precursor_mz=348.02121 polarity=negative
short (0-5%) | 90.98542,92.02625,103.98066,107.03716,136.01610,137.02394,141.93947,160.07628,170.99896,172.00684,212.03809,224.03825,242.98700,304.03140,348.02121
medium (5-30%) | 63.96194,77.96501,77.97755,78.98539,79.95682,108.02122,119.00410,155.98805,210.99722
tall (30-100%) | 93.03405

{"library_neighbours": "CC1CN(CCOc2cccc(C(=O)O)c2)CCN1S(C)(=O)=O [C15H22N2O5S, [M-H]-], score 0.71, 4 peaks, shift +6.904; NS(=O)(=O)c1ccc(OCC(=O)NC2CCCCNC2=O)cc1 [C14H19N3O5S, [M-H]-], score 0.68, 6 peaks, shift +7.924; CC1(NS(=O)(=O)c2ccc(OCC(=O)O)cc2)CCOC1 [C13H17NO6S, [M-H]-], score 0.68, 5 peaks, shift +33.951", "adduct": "[M-H]-", "neutral_mass": "349.0290", "candidate_formulas": "C12H6F2N7O2P (-1.1 ppm), C12H15NO7S2 (-1.5 ppm), C9H13ClN7O2PS (+2.1 ppm), C8H15Cl2FN5O3P (+3.2 ppm), C14H9F2N5S2 (+5.0 ppm); 59 CHNOPSFCl formulas within 5 ppm", "formula": "C12H15NO7S2", "rdbe": "6", "smiles": "CC1(NS(=O)(=O)c2ccc(O)c(C(=O)O)c2)CCS(=O)(=O)C1", "name": "2-hydroxy-5-[(3-methyl-1,1-dioxo-1lambda6-thiolan-3-yl)sulfamoyl]benzoic acid", "instrument": "Orbitrap ID-X", "collision_energy": "NCE 45"}
